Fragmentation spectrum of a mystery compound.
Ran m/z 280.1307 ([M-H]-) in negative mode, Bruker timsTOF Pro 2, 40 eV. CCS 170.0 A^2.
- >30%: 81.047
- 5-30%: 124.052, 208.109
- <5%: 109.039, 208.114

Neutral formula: C13H19N3O4. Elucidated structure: Cn1cc(C(=O)N(CCC(=O)O)CC2CCCO2)cn1.
